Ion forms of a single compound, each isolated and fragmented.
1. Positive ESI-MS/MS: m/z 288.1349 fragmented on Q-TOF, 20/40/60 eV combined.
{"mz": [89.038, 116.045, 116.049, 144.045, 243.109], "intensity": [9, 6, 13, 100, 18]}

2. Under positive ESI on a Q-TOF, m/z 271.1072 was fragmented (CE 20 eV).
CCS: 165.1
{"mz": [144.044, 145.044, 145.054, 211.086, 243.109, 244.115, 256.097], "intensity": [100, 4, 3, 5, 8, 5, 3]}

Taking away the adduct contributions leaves 287.1276 from 288.1349 as [M+H]+, 287.1265 from 271.1072 as [M+H-NH3]+.
FORMULA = C15H17N3O3
FRAGMENTS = from the [M+H]+ precursor, 144.045 C9H6NO+, 116.049 C8H6N+
SMILES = COC1CC(C(N)=O)N(C(=O)c2cccc3cc[nH]c23)C1
